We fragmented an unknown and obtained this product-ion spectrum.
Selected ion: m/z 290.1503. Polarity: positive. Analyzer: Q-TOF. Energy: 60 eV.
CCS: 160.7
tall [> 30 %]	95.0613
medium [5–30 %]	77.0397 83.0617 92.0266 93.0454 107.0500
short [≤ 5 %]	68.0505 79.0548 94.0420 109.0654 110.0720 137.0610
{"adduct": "[M+H]+", "formula": "C15H19N3O3", "smiles": "COc1ccc(OCCC(=O)NCc2c[nH]nc2C)cc1"}
